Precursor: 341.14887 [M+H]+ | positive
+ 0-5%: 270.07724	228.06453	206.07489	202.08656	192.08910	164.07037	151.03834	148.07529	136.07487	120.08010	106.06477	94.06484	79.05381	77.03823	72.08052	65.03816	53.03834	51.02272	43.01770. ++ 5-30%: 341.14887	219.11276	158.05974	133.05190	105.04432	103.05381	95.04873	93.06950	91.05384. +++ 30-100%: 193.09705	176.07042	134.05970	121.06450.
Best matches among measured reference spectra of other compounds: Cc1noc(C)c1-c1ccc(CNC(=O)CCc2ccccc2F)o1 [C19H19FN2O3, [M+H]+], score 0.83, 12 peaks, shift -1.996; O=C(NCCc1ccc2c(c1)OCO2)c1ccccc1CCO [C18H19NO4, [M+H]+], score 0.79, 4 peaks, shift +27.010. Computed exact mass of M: 340.1423. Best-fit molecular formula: C19H20N2O4. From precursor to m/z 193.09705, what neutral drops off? C9H8O2. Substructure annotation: amide; benzene ring; furan. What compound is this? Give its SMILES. Cc1noc(C)c1-c1ccc(CNC(=O)C(C)Oc2ccccc2)o1. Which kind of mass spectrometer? Orbitrap ID-X. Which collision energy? NCE 20/30/60 merged.
